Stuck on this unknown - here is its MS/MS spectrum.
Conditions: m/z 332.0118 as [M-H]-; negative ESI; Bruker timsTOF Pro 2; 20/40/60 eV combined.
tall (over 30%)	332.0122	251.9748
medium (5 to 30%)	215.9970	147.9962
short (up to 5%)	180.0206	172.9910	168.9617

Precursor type [M-H]-; M(neutral) = 332.0118 + 1.0073 = 333.0191 Da.
Of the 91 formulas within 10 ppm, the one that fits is C14H9Cl2N5O (+2.0 ppm, RDBE 12).
Going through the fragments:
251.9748 C10H4Cl2N3O-, loss of C4H4N2
215.9970 C10H3ClN3O-, loss of C4H5ClN2
Bond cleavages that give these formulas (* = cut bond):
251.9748 *C(=O)Nc1cc(-c2cc(Cl)cc(Cl)c2)[nH]n1
Compound: N-[5-(3,5-dichlorophenyl)-1H-pyrazol-3-yl]pyrimidine-4-carboxamide. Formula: C14H9Cl2N5O. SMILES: O=C(Nc1cc(-c2cc(Cl)cc(Cl)c2)[nH]n1)c1ccncn1.
